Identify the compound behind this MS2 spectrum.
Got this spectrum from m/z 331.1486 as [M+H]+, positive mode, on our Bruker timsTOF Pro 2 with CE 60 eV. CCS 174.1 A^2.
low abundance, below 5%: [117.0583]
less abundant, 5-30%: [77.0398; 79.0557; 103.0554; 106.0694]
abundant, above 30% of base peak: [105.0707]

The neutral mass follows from [M+H]+ as 331.1486 - 1.0073 = 330.1413 Da.
Formula: C18H22N2O2S, +3.4 ppm, RDBE 9 (one of 57 candidates at 10 ppm).
How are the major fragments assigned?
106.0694 C4H12NS+, loss of C14H11NO2
105.0707 C8H9+, loss of C10H14N2O2S
103.0554 C8H7+, loss of C10H16N2O2S
79.0557 C6H7+, loss of C12H16N2O2S
77.0398 C6H5+, loss of C12H18N2O2S; phenyl
Each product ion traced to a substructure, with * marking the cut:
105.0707 *Cc1ccccc1C
103.0554 *Cc1ccccc1C
79.0557 *c1ccccc1*
77.0398 *c1ccccc1*
What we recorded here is 1-(2-methylphenyl)-N-{[1-(pyridin-2-yl)cyclobutyl]methyl}methanesulfonamide, with formula C18H22N2O2S and SMILES c1cccnc1C1(CNS(=O)(=O)Cc2ccccc2C)CCC1.
